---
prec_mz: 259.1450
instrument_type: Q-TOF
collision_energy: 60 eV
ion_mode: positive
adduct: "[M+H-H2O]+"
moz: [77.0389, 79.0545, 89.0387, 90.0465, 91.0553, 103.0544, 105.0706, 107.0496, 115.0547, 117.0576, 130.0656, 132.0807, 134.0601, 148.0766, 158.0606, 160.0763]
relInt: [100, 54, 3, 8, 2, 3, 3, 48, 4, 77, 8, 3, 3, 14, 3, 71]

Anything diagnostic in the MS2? 77.0389 = phenyl. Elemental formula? C15H20N2O3. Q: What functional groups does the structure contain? amide, benzene ring. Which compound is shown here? N-tert-butyl-2-[(1,3-dihydro-2-benzofuran-5-yl)formamido]acetamide. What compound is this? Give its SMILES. C1OCc2ccc(C(=O)NCC(=O)NC(C)(C)C)cc21.
